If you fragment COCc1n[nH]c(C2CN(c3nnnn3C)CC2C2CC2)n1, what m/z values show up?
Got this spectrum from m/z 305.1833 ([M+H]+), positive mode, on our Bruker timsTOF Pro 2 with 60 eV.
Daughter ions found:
Intense [over 30%] | 77.039 [C6H5+]	79.054 [C6H7+]	80.049 [C5H6N+]	91.054 [C7H7+]	92.050	117.058	118.065	119.061 [C7H7N2+]
CCS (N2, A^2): 170.9
